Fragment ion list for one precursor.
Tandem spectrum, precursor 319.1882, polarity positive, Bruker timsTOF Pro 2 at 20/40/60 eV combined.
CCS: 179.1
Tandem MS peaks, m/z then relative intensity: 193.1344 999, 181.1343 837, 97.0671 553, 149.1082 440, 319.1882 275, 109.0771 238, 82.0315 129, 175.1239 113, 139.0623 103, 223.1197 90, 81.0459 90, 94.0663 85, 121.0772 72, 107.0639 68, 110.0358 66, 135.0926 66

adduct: [M+H]+
formula: C15H22N6O2
rdbe: 8
smiles: CCn1cc(C2OCCCC2CNC(=O)c2cnnn2C)cn1
